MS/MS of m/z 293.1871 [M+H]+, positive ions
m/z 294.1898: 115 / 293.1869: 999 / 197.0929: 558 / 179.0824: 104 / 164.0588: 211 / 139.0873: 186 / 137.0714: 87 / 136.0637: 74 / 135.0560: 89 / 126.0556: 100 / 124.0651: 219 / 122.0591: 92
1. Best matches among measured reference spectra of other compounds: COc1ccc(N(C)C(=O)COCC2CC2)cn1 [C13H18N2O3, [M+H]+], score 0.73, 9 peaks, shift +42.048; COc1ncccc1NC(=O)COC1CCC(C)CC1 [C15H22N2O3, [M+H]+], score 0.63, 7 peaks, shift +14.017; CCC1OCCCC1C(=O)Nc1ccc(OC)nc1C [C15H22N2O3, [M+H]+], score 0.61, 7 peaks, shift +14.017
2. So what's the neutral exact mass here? 292.1787
3. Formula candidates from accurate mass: C14H29O4P (-1.8 ppm), C15H29ClO3 (-2.4 ppm), C16H24N2O3 (+3.9 ppm), C21H24O (-9.9 ppm); 15 CHNOPSFCl formulas within 10 ppm
4. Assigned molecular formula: C16H24N2O3
5. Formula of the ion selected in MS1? C16H25N2O3+
6. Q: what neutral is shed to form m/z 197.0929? C7H12
7. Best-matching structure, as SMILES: COc1ccc(N(C)C(=O)COC2CCC(C)CC2)cn1
8. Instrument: Bruker timsTOF Pro 2
9. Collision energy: stepped 20/40/60 eV
